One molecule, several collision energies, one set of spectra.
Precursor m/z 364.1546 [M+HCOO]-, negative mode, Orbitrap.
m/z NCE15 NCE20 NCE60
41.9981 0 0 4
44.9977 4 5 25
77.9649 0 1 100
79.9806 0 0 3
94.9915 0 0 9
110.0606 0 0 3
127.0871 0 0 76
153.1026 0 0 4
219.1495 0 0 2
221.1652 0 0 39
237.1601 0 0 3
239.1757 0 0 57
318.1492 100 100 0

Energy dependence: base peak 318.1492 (C13H24N3O4S-) at low CE -> 77.9649 (NO2S-) at high CE.
Formula: C13H25N3O4S
Smiles: NS(=O)(=O)N1CCC(C(=O)NC2CCC(CO)CC2)CC1
